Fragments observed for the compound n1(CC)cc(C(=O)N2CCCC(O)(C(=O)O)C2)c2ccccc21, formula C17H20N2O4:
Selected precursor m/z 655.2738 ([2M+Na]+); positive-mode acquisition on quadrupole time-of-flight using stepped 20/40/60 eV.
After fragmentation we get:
{"peak_mz": [150.0524, 172.0764, 212.0684, 339.1321], "RelativeIntensity": [0.06, 0.25, 0.04, 1.00]}
